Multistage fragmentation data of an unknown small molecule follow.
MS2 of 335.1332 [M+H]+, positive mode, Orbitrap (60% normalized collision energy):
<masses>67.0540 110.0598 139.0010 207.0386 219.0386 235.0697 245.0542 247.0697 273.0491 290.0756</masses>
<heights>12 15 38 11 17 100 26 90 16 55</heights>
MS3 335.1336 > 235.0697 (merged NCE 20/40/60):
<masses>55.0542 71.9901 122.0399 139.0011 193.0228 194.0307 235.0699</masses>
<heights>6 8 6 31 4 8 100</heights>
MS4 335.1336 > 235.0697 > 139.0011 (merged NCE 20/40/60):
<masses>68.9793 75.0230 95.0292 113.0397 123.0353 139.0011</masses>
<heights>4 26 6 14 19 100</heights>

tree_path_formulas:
C16H20FN4OS+ -(C4H8N2O)-> C12H12FN2S+
Question: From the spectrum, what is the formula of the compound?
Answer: C16H19FN4OS
Question: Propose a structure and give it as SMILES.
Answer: CCNC(=O)N1CCCC(c2nnc(-c3ccccc3F)s2)C1
